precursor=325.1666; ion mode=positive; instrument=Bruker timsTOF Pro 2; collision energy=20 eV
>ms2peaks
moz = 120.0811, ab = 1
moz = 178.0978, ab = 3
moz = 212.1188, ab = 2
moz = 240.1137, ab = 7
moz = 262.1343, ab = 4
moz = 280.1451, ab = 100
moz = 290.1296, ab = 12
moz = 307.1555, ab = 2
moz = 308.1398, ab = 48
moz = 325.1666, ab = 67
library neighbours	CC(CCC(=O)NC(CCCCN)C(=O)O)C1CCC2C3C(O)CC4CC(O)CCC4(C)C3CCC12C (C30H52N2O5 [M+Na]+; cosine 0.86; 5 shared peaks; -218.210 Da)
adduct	[M+H]+
neutral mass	324.1586
candidate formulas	C9H22FN8O2P (+1.8 ppm), C18H20N4O2 (+2.2 ppm), C15H24ClF3N2 (+4.0 ppm), C13H21ClN8 (+4.8 ppm), C15H26F2O3S (+6.9 ppm); 34 CHNOPSFCl formulas within 10 ppm
formula	C18H20N4O2
precursor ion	C18H21N4O2+
fragments	308.1398 C18H18N3O2+, 290.1296 C18H16N3O+, 280.1451 C17H18N3O+
neutral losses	H3N (ammonia) to 308.1398; CH3NO (formamide (or NH3 + CO)) to 280.1451
groups	amide, primary amine, benzene ring, pyridine
smiles	Cc1ccccc1C(N)C(=O)Nc1ccc(NC(=O)C2CC2)nc1
